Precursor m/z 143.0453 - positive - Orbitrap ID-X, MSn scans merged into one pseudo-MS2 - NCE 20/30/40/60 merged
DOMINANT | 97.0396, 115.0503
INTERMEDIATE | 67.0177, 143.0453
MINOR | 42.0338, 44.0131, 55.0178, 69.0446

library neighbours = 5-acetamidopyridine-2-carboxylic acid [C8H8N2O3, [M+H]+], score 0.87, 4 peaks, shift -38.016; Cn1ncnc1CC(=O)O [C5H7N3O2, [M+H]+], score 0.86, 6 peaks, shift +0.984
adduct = [M+H]+
neutral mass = 142.0378
formula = C5H6N2O3
neutral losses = CO (carbon monoxide) to 115.0503, CH2O2 (formic acid (or H2O + CO)) to 97.0396
groups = carboxylic acid; lactam
name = 2-(5-oxo-4,5-dihydro-1H-pyrazol-3-yl)acetic acid
smiles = OC(=O)CC1=NNC(=O)C1
